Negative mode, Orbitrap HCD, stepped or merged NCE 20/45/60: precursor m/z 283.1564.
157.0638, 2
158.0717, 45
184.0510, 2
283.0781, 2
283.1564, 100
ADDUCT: [M-H]-
FORMULA: C16H20N4O
FRAGMENTS: 158.0717 C9H8N3-
GROUPS: amide, secondary amine, benzene ring, pyrrolidine, pyrazole
SMILES: O=C(CCC1CCNC1)Nc1ccc(-n2cccn2)cc1
